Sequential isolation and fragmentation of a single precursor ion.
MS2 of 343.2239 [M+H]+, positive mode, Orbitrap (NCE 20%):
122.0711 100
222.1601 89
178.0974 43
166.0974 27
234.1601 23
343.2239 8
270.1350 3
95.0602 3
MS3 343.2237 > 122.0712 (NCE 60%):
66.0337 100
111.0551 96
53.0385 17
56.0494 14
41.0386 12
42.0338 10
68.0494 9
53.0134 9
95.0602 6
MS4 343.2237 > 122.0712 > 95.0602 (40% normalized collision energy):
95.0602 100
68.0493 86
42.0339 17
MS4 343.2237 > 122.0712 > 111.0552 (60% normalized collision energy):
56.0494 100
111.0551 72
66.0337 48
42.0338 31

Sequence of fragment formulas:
C18H27N6O+ -(C12H19N3O)-> C6H8N3+ -(CHN)-> C5H7N2+
{"formula": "C18H26N6O", "smiles": "Cc1cnc(NCC2CC(=O)N(C(C)(C)C)C2c2cnn(C)c2)nc1"}
